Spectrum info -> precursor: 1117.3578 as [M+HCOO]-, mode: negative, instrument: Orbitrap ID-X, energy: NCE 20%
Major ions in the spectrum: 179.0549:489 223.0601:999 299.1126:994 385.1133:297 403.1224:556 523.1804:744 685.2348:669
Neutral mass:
1072.3635
Neutral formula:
C48H64O27
Label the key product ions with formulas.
685.2348 C31H41O17-; 523.1804 C25H31O12-; 403.1224 C17H23O11-; 299.1126 C14H19O7-; 179.0549 C6H11O6-
RDB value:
17
What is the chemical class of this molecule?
Saccharolipids
Origin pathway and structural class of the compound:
Terpenoids / Monoterpenoids / Secoiridoid monoterpenoids
Known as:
GI-3
Enter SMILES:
CC=C1C(OC2OC(CO)C(O)C(O)C2O)OC=C(C(=O)OC)C1CC(=O)OCC1OC(OCCc2ccc(OC(=O)CC3C(C(=O)OC)=COC(OC4OC(CO)C(O)C(O)C4O)C3=CC)cc2)C(O)C(O)C1O
From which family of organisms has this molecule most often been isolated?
Oleaceae
